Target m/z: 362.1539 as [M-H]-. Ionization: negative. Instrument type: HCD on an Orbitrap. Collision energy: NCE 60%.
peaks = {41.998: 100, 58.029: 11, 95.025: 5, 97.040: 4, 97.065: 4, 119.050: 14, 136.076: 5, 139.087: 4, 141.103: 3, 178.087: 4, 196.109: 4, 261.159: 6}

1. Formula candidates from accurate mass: C18H25N3O3S (-1.3 ppm), C11H19F6N7 (+1.6 ppm), C16H19F2N7O (-2.0 ppm); 34 CHNOPSFCl formulas within 5 ppm
2. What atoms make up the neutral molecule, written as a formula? C18H25N3O3S
3. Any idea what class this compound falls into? Biotin and derivatives
4. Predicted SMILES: O=C(CCCCC1SCC2NC(=O)NC21)NCCc1ccc(O)cc1
5. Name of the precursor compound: Biotinyl tyramide
